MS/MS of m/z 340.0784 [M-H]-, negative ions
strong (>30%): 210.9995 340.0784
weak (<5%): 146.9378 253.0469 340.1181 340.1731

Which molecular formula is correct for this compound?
C14H19N3O3S2
Double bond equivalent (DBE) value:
7
Candidate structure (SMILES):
Cc1sc2nc(SCCCC(=O)NCCO)[nH]c(=O)c2c1C
MS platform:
Orbitrap ID-X
Which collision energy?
NCE 20
